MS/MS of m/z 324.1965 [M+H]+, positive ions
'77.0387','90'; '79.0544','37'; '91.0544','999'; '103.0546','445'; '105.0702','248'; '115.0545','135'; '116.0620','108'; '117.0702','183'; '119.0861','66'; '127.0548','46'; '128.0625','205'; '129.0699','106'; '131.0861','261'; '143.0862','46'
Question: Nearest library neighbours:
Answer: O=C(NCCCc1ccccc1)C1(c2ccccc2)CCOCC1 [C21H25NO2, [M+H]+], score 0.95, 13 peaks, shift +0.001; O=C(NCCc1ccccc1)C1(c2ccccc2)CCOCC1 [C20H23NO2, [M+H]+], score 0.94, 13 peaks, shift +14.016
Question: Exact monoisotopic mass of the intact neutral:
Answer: 323.1885
Question: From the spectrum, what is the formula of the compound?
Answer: C21H25NO2
Question: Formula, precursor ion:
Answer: C21H26NO2+
Question: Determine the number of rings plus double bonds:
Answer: 10
Question: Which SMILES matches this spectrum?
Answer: Cc1cccc(CCNC(=O)C2(c3ccccc3)CCOCC2)c1
Question: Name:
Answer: N-[2-(3-methylphenyl)ethyl]-4-phenyloxane-4-carboxamide
Question: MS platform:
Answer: Bruker timsTOF Pro 2
Question: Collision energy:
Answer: 60 eV
Question: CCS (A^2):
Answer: 171.4
